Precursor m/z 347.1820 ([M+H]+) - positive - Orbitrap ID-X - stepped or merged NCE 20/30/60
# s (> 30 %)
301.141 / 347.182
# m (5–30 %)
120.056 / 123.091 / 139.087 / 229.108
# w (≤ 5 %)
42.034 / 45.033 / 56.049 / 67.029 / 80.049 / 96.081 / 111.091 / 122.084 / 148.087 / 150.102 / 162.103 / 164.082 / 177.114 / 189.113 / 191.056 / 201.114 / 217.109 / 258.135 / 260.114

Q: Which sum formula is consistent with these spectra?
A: C16H22N6O3
Q: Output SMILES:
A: CCOCCn1c(-n2nc(C)c(C)c2C)nc2c1c(=O)[nH]c(=O)n2C
